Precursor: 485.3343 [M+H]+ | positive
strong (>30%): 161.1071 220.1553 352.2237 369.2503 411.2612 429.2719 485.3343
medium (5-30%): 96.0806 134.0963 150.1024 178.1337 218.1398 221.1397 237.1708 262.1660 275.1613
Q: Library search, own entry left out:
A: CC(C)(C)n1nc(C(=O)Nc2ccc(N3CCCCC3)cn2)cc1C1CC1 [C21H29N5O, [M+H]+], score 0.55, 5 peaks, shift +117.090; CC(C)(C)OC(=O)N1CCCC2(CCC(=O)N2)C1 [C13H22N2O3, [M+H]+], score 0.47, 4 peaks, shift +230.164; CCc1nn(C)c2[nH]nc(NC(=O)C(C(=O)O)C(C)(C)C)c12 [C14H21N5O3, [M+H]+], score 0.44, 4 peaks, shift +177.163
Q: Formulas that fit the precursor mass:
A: C25H40N8O2 (-0.8 ppm), C24H50ClFN2O2S (+1.0 ppm), C27H49ClN2OS (+3.3 ppm); 38 CHNOPSFCl formulas within 5 ppm
Q: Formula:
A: C25H40N8O2
Q: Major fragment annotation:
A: 411.2612 C21H31N8O+; 369.2503 C19H29N8+; 161.1071 C10H13N2+
Q: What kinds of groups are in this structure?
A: amide; lactam; secondary amine; pyrazole
Q: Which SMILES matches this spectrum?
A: CC(=O)NC1CC(NC(C)(C)C)CCC1N1CCC(Nc2ncnc3cc(C(C)(C)C)nn23)C1=O
Q: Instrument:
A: Orbitrap ID-X, MSn scans merged into one pseudo-MS2
Q: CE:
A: stepped or merged NCE 20/40/45/60
